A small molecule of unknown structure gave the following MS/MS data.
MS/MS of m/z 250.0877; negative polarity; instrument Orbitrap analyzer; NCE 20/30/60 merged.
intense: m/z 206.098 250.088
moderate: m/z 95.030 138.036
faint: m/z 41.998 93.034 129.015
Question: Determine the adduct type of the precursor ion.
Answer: [M-H]-
Question: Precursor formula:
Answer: C13H13FNO3-
Question: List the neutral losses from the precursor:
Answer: CO2 (carbon dioxide) to 206.098
Question: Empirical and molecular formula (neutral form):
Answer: C13H14FNO3
Question: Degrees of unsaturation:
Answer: 7
Question: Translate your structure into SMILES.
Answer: O=C(O)C1CCCN(C(=O)c2ccc(F)cc2)C1
